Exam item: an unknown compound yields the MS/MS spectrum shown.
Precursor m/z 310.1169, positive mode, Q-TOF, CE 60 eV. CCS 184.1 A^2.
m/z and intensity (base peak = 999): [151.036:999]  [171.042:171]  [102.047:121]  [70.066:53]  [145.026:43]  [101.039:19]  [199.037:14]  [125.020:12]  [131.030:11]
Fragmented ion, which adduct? [M+H]+. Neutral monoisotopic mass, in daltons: 309.1089. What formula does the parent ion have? C15H15F3N3O+. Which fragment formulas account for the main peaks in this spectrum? 171.042 C9H6F3+; 151.036 C9H5F2+; 145.026 C7H4F3+; 70.066 C4H8N+. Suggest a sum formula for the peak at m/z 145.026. C7H4F3+. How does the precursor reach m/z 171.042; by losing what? C6H9N3O. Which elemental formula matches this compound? C15H14F3N3O. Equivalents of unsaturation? 9. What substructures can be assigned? primary amine, benzene ring, trifluoromethyl. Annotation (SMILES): NC1(c2noc(C=Cc3cccc(C(F)(F)F)c3)n2)CCC1. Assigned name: 1-(5-{2-[3-(trifluoromethyl)phenyl]ethenyl}-1,2,4-oxadiazol-3-yl)cyclobutan-1-amine.
